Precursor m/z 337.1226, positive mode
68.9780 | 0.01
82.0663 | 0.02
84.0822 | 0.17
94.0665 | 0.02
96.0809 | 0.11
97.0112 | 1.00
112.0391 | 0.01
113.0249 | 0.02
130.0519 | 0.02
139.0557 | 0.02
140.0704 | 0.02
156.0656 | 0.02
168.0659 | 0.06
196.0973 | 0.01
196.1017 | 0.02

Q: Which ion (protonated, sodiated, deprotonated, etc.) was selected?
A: [M+H]+
Q: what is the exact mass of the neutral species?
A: 336.1144
Q: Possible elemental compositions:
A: C16H20N2O4S (+2.8 ppm), C12H19F2N4O3P (-2.9 ppm), C10H21N6O3PS (+5.9 ppm), C16H23ClF2OS (+8.0 ppm); 79 CHNOPSFCl formulas within 10 ppm
Q: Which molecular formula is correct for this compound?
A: C16H20N2O4S
Q: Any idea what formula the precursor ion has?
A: C16H21N2O4S+
Q: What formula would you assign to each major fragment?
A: 168.0659 C8H10NO3+, 97.0112 C5H5S+, 96.0809 C6H10N+, 84.0822 C5H10N+
Q: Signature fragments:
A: 84.0822 = tetrahydropyridinium (piperidine type)
Q: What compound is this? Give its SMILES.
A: O=C(O)C1CC(=O)N(C2CCN(C(=O)Cc3ccsc3)CC2)C1
Q: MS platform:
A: Bruker timsTOF Pro 2
Q: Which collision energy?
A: 60 eV
Q: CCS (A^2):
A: 173.8
